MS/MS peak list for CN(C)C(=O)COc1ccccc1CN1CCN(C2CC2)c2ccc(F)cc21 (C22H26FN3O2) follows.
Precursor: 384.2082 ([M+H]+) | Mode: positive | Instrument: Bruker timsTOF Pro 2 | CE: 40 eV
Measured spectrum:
+++ (30-100%): 86.0601	121.0653	191.0987	192.1048
++ (5-30%): 91.0545	136.0566	149.0516	150.0586	163.0675	164.1078	172.0997	177.0824
